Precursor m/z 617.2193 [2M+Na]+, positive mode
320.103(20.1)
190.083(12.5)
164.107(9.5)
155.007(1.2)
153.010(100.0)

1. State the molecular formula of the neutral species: C13H19N3O3S
2. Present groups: methoxy; urea; thiazole
3. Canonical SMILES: COc1cnc(NC(=O)NC2(C3CCCCO3)CC2)s1
4. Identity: 1-(5-methoxy-1,3-thiazol-2-yl)-3-[1-(oxan-2-yl)cyclopropyl]urea
5. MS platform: Bruker timsTOF Pro 2
6. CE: 60 eV
7. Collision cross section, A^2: 255.7
